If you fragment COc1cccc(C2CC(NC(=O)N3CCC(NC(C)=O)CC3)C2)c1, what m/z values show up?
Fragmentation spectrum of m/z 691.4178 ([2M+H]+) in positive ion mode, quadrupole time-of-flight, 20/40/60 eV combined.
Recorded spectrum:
84.081 (4, C5H10N+), 127.087 (9, C6H11N2O+), 143.119 (24, C7H15N2O+), 161.097 (4, C11H13O+), 169.098 (21, C8H13N2O2+), 346.214 (100, C19H28N3O3+)
Ion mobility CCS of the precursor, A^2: 266.2
